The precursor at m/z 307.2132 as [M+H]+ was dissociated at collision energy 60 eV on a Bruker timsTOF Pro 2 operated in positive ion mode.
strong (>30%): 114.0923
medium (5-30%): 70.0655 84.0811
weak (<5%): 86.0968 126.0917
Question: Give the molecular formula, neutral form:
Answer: C16H26N4O2
Question: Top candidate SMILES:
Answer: C1CCCC(Cn2cccn2)N1C(=O)C(C)N1CCOCC1
